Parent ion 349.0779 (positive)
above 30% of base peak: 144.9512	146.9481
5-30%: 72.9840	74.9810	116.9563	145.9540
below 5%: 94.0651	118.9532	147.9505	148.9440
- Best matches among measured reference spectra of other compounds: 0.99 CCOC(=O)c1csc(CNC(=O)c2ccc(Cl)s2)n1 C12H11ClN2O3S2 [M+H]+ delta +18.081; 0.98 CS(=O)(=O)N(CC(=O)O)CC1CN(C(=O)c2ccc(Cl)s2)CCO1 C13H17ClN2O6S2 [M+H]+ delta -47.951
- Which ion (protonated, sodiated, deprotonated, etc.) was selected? [M+H]+
- Formula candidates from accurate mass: C12H20ClF2O5P (+0.4 ppm), C17H17ClN2O2S (+2.0 ppm), C9H12F4N4O6 (+3.8 ppm), C14H21ClN2O2S2 (-7.7 ppm), C13H13N6O4P (-8.5 ppm); 116 CHNOPSFCl formulas within 10 ppm
- What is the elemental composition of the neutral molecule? C17H17ClN2O2S
- 2D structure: O=C(Nc1ccccc1)C1CCN(C(=O)c2ccc(Cl)s2)CC1
- Give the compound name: 1-(5-chlorothiophene-2-carbonyl)-N-phenylpiperidine-4-carboxamide
- Which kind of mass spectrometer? Bruker timsTOF Pro 2
- Collision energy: 60 eV
- CCS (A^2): 181.4
